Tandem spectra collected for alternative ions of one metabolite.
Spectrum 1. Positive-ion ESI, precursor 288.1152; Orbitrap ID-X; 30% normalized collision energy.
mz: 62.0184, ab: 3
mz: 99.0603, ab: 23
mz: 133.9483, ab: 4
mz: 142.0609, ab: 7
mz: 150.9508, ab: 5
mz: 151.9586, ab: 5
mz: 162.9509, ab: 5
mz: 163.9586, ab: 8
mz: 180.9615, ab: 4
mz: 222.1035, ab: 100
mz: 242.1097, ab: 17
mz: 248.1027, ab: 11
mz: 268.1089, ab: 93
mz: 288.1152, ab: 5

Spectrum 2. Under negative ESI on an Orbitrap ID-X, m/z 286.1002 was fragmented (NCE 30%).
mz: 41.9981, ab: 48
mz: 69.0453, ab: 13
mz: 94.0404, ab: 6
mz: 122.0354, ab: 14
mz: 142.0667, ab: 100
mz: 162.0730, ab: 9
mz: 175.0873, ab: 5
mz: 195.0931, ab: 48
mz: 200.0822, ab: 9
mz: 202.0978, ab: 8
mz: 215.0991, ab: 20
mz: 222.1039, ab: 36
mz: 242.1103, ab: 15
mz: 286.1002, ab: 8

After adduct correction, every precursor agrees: 287.1079 from 288.1152 as [M+H]+, 287.1075 from 286.1002 as [M-H]-.
1. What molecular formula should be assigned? C12H15F2N3O3
2. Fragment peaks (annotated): from the [M-H]- precursor, 242.1103 C11H14F2N3O-; 222.1039 C11H13FN3O-; 195.0931 C10H12FN2O-; 122.0354 C5H4N3O-; 41.9981 CNO-
3. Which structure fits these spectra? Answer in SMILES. O=C(O)Cn1cc(NC(=O)C2CCC(F)(F)CC2)cn1
